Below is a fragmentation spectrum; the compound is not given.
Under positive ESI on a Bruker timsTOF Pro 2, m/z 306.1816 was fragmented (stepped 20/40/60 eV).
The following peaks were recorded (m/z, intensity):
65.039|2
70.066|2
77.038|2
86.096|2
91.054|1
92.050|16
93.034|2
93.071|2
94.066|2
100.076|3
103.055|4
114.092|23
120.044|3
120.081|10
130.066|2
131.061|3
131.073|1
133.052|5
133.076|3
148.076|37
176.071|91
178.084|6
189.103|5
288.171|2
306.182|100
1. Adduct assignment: [M+H]+
2. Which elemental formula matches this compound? C16H23N3O3
3. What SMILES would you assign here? CCC(=O)Nc1cccc(C(=O)NCC2CN(C)CCO2)c1
